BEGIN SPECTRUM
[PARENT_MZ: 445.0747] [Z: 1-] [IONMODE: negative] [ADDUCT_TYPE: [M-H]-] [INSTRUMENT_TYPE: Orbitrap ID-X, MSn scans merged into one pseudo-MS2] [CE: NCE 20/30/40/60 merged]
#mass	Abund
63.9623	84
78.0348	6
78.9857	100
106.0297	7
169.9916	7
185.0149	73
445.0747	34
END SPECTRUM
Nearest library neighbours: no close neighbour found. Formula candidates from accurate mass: C13H10F4N10O4 (-0.6 ppm), C16H22Cl2F2N2O6 (-0.7 ppm), C18H15FN6O5S (+2.5 ppm), C14H15FN6O10 (-3.1 ppm), C19H24Cl2N2O4S (-3.2 ppm); 191 CHNOPSFCl formulas within 5 ppm. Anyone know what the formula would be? C19H24Cl2N2O4S. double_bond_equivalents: 8. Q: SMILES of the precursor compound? C(Cc1ccc(Cl)c(Cl)c1)N(C)CC(O)COc1ccc(NS(C)(=O)=O)cc1.
